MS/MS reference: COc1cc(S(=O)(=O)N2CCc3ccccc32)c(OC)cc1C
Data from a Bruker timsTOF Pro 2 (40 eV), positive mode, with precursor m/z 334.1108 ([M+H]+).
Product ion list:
S (>30%): 119.0734, 118.0657 | M (5-30%): 134.0607, 91.0547, 137.0607, 152.0839 | W (<5%): 116.0493
Collision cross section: 176.2
